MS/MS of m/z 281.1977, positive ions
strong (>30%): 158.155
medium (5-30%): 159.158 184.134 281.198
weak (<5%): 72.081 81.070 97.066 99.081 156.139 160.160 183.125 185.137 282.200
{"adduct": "[M+H]+", "formula": "C14H24N4O2", "precursor_ion": "C14H25N4O2+", "smiles": "CCCN(CC1CCCCO1)C(=O)Nc1cnn(C)c1", "instrument": "Bruker timsTOF Pro 2", "collision_energy": "20 eV", "ccs": "170.1"}
